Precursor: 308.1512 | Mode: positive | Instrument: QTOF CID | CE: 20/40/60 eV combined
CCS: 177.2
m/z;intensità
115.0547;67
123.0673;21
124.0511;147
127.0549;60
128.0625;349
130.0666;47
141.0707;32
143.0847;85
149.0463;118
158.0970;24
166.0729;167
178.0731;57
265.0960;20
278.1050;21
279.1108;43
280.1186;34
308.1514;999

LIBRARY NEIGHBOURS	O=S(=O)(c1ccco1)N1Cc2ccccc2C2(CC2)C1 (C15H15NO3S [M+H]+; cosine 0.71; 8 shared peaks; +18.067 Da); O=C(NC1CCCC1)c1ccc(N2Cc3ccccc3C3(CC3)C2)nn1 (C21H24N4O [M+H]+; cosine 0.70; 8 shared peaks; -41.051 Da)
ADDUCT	[M+H]+
NEUTRAL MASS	307.1433
FORMULA	C17H17N5O
FRAGMENTS	178.0731 C7H8N5O+; 166.0729 C6H8N5O+; 149.0463 C6H5N4O+; 143.0847 C11H11+; 130.0666 C9H8N+; 128.0625 C10H8+; 127.0549 C10H7+; 115.0547 C9H7+
RDBE	12
GROUPS	benzene ring; pyrazole; pyrimidine
SMILES	Cn1ncc2c(=O)[nH]c(N3Cc4ccccc4C4(CC4)C3)nc21
